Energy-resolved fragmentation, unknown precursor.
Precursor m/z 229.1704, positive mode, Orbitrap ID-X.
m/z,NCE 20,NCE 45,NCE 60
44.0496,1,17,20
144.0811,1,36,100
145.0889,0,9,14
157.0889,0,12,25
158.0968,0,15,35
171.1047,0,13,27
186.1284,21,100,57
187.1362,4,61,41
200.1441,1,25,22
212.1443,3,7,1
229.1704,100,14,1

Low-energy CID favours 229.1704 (C15H21N2+), whereas high-energy CID favours 144.0811 (C10H10N+).
{"adduct": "[M+H]+", "fragments": "200.1441 C14H18N+, 187.1362 C13H17N+, 186.1284 C13H16N+, 171.1047 C12H13N+, 158.0968 C11H12N+, 157.0889 C11H11N+, 145.0889 C10H11N+, 144.0811 C10H10N+", "formula": "C15H20N2", "class": "Benzodiazepines / 1,4-benzodiazepines", "smiles": "c1cc2c3c(c1)C1CCCC1CN3CCNC2", "name": "Vabicaserin"}
